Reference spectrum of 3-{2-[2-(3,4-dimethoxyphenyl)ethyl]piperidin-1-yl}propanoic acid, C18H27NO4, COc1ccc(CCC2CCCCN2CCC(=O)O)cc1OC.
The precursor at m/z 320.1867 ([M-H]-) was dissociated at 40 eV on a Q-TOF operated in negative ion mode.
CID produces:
149.0603;100 "C9H9O2-" | 134.0370;55 "C8H6O2-" | 219.1269;7 "C13H17NO2-" | 121.0293;4 "C7H5O2-" | 233.1422;4 "C14H19NO2-" | 218.1178;3 "C13H16NO2-" | 305.1634;3 "C17H23NO4-"
